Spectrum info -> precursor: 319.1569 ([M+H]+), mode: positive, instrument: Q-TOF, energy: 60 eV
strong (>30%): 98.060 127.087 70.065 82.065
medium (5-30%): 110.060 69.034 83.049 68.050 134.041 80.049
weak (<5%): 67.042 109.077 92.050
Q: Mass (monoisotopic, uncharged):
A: 318.1492
Q: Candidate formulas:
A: C16H19FN4O2 (+1.3 ppm), C13H23ClF4N2 (+3.3 ppm), C11H25F2N2O4P (-7.5 ppm); 38 CHNOPSFCl formulas within 10 ppm
Q: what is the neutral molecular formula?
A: C16H19FN4O2
Q: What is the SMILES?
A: CN(Cc1cc(C#N)ccc1F)C(=O)CN1CCC(C(N)=O)C1
